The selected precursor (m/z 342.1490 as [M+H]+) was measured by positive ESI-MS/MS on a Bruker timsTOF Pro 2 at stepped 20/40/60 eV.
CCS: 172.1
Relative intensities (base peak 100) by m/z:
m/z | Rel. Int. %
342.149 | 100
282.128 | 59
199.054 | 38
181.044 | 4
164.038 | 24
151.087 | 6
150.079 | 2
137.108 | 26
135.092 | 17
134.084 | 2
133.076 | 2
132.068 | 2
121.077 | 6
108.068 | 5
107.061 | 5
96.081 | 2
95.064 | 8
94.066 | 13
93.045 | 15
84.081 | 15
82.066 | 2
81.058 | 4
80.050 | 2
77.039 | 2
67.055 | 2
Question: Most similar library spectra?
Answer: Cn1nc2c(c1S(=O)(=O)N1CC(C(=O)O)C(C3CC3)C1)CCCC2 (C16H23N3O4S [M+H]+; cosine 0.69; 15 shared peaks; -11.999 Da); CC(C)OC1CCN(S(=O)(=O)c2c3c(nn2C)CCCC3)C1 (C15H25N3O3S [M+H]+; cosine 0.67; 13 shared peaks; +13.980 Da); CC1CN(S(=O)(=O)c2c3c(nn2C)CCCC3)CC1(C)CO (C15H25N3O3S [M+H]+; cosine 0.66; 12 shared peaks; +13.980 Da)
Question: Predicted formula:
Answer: C15H23N3O4S
Question: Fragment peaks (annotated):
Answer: 282.128 C13H20N3O2S+; 199.054 C8H11N2O2S+; 164.038 C5H10NO3S+; 137.108 C8H13N2+; 135.092 C8H11N2+; 94.066 C6H8N+; 93.045 C5H5N2+; 84.081 C5H10N+
Question: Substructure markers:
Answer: 84.081 = tetrahydropyridinium (piperidine type)
Question: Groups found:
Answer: carboxylic acid; sulfonamide; piperidine; pyrazole
Question: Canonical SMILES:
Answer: Cn1nc2c(c1S(=O)(=O)N1CCCCC1CC(=O)O)CCCC2
